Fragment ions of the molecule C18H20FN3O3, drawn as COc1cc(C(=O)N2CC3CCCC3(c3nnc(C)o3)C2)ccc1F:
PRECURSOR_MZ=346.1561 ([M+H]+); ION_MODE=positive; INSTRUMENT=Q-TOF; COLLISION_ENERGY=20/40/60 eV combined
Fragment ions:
153.0360 100; 346.1563 53; 125.0404 20; 95.0298 11; 110.0169 6
77.0393 5; 97.0455 3
